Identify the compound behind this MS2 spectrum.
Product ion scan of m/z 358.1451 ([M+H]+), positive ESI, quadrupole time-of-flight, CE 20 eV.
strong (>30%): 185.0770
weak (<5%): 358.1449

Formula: C20H20FNO4
Smiles: CC1CC(C(=O)NC(c2ccccc2)c2ccc(F)cc2)OC1C(=O)O
